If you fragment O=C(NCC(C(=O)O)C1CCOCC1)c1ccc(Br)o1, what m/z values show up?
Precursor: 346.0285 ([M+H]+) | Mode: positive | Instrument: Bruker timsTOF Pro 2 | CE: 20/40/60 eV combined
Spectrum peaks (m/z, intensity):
tall [> 30 %]:
95.0494 / 139.0759 / 172.9235 / 328.0181
medium [5–30 %]:
67.0540 / 77.0385 / 91.0544 / 93.0699 / 95.0857 / 97.0647 / 201.9508
short [≤ 5 %]:
81.0700 / 189.9496
